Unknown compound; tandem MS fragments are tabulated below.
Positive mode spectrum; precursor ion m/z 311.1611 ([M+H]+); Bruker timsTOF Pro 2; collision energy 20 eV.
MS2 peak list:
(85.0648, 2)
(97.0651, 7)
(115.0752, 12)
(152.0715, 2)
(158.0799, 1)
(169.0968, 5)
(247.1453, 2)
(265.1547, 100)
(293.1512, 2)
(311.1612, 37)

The [M+H]+ assignment implies a neutral mass of 311.1611 - 1.0073 = 310.1538 Da.
30 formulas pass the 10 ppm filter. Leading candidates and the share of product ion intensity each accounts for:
C15H22N2O5 +3.1 ppm, 100%
C13H19FN6O2 -4.9 ppm, 100%
C10H20F2N6O3 -8.6 ppm, 100%
Equal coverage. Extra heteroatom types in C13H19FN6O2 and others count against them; C15H22N2O5 stands (+3.1 ppm, RDBE 6).
Main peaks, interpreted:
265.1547 C14H21N2O3+, loss of formic acid (or H2O + CO) (CH2O2)
169.0968 C8H13N2O2+, loss of C7H10O3
115.0752 C6H11O2+, loss of C9H12N2O3
97.0651 C6H9O+, loss of C9H14N2O4
Fragments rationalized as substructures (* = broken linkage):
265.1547 *C(NC(=O)c1cc(C(C)(C)C)on1)C1CCCOC1
169.0968 *NC(=O)c1cc(C(C)(C)C)on1
97.0651 *C(*)C1CCCOC1
Compound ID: 2-[(5-tert-butyl-1,2-oxazol-3-yl)formamido]-2-(oxan-3-yl)acetic acid; molecular formula C15H22N2O5; SMILES CC(C)(C)c1cc(C(=O)NC(C(=O)O)C2CCCOC2)no1
Configuration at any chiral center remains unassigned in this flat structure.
